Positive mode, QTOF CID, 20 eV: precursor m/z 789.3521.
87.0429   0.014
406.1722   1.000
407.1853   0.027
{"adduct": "[2M+Na]+", "formula": "C19H24F3N3O2", "groups": "urea, pyridine, piperidine, trifluoromethyl", "smiles": "O=C(NCc1ccnc(OCC(F)(F)F)c1)N1CCCC2(CC=CCC2)C1"}
